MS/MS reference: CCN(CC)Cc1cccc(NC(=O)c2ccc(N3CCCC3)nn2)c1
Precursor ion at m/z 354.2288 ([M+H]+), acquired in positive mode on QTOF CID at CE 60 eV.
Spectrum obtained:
158.0599 100
251.1184 99
252.1252 92
120.0813 90
132.0444 88
211.0829 80
130.0657 72
154.0652 70
184.0792 62
182.0604 61
127.0543 58
148.0763 58
224.0942 57
223.0861 54
156.0808 53
210.0736 53
Ion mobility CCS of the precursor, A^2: 198.4
